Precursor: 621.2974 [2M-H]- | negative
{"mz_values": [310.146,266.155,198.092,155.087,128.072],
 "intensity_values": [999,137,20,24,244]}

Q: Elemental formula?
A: C19H21NO3
Q: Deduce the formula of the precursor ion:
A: C38H41N2O6-
Q: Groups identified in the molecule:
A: carboxylic acid; amide; benzene ring; piperidine
Q: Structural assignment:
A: O=C(O)C1CCCN(C(=O)CCc2ccc3ccccc3c2)C1
Q: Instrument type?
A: Bruker timsTOF Pro 2
Q: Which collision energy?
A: 20/40/60 eV combined
Q: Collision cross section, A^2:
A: 244.5
